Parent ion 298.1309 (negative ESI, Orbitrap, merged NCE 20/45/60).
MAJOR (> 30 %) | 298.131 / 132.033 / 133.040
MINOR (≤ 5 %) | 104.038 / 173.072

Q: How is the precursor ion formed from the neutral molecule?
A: [M-H]-
Q: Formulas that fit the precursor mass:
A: C15H17N5O2 (-0.2 ppm), C11H22FNO7 (+0.5 ppm), C12H26FNO2S2 (-2.4 ppm), C10H18ClN9 (+2.7 ppm), C14H21NO6 (+4.3 ppm); 12 CHNOPSFCl formulas within 5 ppm
Q: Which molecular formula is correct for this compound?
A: C15H17N5O2
Q: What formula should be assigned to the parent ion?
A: C15H16N5O2-
Q: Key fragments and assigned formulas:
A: 133.040 C7H5N2O-, 132.033 C7H4N2O-
Q: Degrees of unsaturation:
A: 10
Q: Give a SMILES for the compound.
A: C1(Nc2nc3ccccc3o2)CCc2nc(COC)nn2C1
